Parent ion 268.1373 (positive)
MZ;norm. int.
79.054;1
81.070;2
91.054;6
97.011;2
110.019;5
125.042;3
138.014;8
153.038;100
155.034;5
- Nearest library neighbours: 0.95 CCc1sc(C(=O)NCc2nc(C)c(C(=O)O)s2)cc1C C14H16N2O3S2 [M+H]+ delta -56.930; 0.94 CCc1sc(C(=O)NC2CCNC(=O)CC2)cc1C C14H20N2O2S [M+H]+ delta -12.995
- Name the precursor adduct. [M+H]+
- Which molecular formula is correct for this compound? C14H21NO2S
- MS2 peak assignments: 153.038 C8H9OS+; 138.014 C7H6OS+; 110.019 C6H6S+
- Output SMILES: CCc1sc(C(=O)N2CCC(O)CC2C)cc1C
- MS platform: Bruker timsTOF Pro 2
- Collision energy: 40 eV
- Collision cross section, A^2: 163.2
